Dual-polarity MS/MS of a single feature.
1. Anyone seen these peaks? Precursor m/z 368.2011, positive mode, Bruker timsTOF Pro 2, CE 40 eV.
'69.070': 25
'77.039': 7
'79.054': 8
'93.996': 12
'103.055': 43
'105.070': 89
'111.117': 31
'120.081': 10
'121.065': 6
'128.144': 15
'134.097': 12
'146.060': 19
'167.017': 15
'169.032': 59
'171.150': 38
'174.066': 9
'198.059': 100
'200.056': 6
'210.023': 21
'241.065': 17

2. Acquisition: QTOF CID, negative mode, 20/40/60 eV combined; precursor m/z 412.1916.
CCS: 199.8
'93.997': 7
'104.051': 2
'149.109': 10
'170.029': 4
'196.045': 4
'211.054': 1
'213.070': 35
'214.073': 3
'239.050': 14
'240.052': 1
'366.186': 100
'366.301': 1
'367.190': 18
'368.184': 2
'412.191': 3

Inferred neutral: 367.1938 from 368.2011 as [M+H]+, 367.1934 from 412.1916 as [M+HCOO]-
1. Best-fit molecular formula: C18H29N3O3S
2. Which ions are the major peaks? from the [M+HCOO]- precursor, 366.186 C18H28N3O3S-; 213.070 C9H13N2O2S-; 196.045 C9H10NO2S-; 149.109 C9H13N2-; 93.997 CH4NO2S-
3. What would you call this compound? 1-(4,4-dimethylcyclohexyl)-3-{1-[3-(methylsulfamoyl)phenyl]ethyl}urea
4. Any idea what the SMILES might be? CNS(=O)(=O)c1cccc(C(C)NC(=O)NC2CCC(C)(C)CC2)c1
